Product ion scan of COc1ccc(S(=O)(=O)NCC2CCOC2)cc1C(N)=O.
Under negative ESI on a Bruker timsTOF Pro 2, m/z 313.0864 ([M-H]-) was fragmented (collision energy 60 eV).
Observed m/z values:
184.0084:8[C7H6NO3S-] 164.0406:19[C5H10NO3S-] 155.9910:20 135.0320:100 108.0222:51 107.0372:6 92.0268:29 64.9704:18[HO2S-]
Ion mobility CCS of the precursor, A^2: 175.2
